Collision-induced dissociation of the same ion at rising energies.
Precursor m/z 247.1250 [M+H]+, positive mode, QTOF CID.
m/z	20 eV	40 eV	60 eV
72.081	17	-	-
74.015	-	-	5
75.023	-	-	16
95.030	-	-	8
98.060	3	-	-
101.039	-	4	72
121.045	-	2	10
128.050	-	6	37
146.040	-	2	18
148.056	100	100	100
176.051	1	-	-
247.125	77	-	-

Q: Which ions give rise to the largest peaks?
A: 148.056 C9H7FN+, 146.040 C9H5FN+, 128.050 C9H6N+, 101.039 C8H5+, 72.081 C4H10N+
Q: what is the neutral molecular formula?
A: C14H15FN2O
Q: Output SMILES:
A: CC1CN(C(=O)Cc2c[nH]c3cc(F)ccc23)C1
